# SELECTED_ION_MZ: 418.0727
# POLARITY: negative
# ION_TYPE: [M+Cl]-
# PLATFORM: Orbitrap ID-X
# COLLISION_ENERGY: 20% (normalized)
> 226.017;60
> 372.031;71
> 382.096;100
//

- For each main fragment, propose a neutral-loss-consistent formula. 382.096 C20H17ClN3O3-
- What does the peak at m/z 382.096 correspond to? C20H17ClN3O3-
- Which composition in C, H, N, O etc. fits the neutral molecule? C20H18ClN3O3
- 2D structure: n1nc(OCC)ccc1-c1cccc(NC(=O)COc2ccc(Cl)cc2)c1
